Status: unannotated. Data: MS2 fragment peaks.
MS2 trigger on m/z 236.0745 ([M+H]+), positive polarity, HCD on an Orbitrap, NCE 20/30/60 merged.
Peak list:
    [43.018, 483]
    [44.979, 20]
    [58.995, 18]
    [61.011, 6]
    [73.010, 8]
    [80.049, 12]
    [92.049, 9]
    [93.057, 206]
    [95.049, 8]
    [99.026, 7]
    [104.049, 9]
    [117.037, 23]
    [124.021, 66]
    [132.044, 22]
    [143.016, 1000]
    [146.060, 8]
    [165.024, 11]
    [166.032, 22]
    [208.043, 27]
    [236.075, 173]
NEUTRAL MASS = 235.0667
PRECURSOR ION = C12H14NO2S+
FRAGMENTS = 143.016 C6H7O2S+; 93.057 C6H7N+; 43.018 C2H3O+
FORMULA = C12H13NO2S
RDBE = 7
CLASS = Benzene and substituted derivatives / Anilides
GROUPS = amide, thioether, benzene ring
SMILES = CC1=C(C(=O)Nc2ccccc2)SCCO1
NAME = Carboxin
